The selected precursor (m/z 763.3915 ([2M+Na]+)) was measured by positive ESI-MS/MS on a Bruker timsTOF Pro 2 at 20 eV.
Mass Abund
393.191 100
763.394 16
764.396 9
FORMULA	C20H26N4O3
FRAGMENTS	393.191 C20H26N4NaO3+
